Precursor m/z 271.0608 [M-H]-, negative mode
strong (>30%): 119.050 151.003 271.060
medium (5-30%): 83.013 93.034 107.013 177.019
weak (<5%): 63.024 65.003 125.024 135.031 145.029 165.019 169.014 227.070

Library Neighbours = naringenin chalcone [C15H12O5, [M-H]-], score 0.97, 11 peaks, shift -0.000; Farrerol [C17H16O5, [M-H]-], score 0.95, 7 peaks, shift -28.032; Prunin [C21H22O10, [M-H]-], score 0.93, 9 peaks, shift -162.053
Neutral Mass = 272.0685
Formula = C15H12O5
Fragments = 177.019 C9H5O4-, 151.003 C7H3O4-, 119.050 C8H7O-, 107.013 C6H3O2-, 93.034 C6H5O-
Rdbe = 10
Class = Flavonoids / Flavans
Np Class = Shikimates and Phenylpropanoids; Flavonoids; Flavanones
Smiles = O=C1CC(c2ccc(O)cc2)Oc2cc(O)cc(O)c21
Name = naringenin
Reported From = Solanum lycopersicum, Prunus persica and 170 more
Instrument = Orbitrap ID-X
Collision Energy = 30% (normalized)
